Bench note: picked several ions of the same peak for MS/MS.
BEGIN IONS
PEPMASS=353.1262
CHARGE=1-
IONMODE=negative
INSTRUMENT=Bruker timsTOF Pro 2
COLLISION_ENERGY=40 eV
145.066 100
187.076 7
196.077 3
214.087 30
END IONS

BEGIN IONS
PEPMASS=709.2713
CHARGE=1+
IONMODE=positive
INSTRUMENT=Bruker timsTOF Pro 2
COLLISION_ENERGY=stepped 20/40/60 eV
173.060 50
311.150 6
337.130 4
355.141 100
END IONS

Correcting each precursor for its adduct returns 354.1335 from 353.1262 as [M-H]-; 354.1320 from 709.2713 as [2M+H]+.
{"formula": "C18H18N4O4", "fragments": "from the [M-H]- precursor, 214.087 C13H12NO2-, 196.077 C13H10NO-, 187.076 C12H11O2-, 145.066 C10H9O-", "smiles": "Cc1cc2occ(C(=O)N3Cc4nnc(C)n4CC3C(=O)O)c2cc1C", "name": "7-(5,6-dimethyl-1-benzofuran-3-carbonyl)-3-methyl-5H,6H,7H,8H-[1,2,4]triazolo[4,3-a]pyrazine-6-carboxylic acid"}
